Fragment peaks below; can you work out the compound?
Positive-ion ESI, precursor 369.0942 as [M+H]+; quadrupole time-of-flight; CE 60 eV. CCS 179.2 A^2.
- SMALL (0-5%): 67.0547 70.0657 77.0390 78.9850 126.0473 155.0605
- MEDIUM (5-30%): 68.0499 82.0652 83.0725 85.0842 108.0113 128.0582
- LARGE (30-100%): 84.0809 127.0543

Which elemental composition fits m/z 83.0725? C5H9N+
Diagnostic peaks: 84.0809 = tetrahydropyridinium (piperidine type)
Empirical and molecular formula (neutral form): C16H20N2O4S2
Functional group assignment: sulfonamide; benzene ring; piperidine
Annotated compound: N-(1-methanesulfonylpiperidin-4-yl)naphthalene-2-sulfonamide
Identify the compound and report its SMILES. CS(=O)(=O)N1CCC(NS(=O)(=O)c2ccc3ccccc3c2)CC1
